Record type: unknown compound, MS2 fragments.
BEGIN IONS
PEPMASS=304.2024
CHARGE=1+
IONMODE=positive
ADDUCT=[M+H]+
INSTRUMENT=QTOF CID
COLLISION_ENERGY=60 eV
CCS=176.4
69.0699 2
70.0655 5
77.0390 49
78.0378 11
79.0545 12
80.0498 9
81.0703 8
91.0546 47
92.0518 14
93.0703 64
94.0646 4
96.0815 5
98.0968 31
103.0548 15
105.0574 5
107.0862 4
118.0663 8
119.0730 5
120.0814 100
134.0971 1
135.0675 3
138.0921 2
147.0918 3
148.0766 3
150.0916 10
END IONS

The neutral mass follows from [M+H]+ as 304.2024 - 1.0073 = 303.1951 Da.
Against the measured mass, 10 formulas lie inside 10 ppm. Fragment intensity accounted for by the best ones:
C10H25N9S -0.8 ppm, 89%
C17H25N3O2 +1.5 ppm, 94%
C10H22FN9O +6.6 ppm, 90%
Looks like C17H25N3O2 is the answer: fragments fit, +1.5 ppm, RDBE 7.
Main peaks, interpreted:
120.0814 C8H10N+, loss of C9H16N2O2
103.0548 C8H7+, loss of C9H19N3O2
98.0968 C6H12N+, loss of C11H14N2O2
92.0518 C6H6N+, loss of C11H20N2O2
91.0546 C7H7+, loss of C10H19N3O2
79.0545 C6H7+, loss of C11H19N3O2
77.0390 C6H5+, loss of C11H21N3O2
Fragment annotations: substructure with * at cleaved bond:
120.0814 *c1ccc(C(C)C)cn1
98.0968 *CC1CCCN(*)C1
Solution: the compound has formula C17H25N3O2 and SMILES CC(=O)N1CCCC(CNC(=O)c2ccc(C(C)C)cn2)C1.
